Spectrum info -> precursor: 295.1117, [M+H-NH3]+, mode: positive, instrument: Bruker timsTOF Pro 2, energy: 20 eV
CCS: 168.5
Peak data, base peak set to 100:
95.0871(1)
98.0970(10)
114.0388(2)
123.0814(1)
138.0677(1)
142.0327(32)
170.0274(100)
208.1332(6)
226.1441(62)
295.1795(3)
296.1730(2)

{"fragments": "170.0274 C7H8NO2S+; 142.0327 C6H8NOS+; 98.0970 C6H12N+", "formula": "C14H21N3O3S", "groups": "amide; thiazole", "name": "1-[2-(4,5-dimethyl-2-oxo-2,3-dihydro-1,3-thiazol-3-yl)acetamido]cyclohexane-1-carboxamide", "smiles": "C1CCCC(NC(=O)Cn2c(C)c(C)sc2=O)(C(N)=O)C1"}
